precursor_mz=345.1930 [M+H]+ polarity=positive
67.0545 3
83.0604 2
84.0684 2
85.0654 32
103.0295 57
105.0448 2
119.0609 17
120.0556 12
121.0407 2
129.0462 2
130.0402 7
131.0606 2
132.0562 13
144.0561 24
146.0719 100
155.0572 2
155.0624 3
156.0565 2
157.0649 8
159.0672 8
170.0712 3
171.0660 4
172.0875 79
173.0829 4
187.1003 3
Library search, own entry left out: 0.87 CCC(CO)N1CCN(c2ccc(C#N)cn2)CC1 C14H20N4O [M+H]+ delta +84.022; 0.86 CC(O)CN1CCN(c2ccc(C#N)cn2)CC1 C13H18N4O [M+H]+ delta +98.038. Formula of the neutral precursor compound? C18H24N4O3. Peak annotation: 172.0875 C10H10N3+, 146.0719 C8H8N3+, 103.0295 C6H3N2+. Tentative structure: CC(OCC1CCCO1)C(=O)N1CCN(c2cc(C#N)ccn2)CC1. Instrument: Bruker timsTOF Pro 2. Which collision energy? 60 eV. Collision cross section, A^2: 178.5.
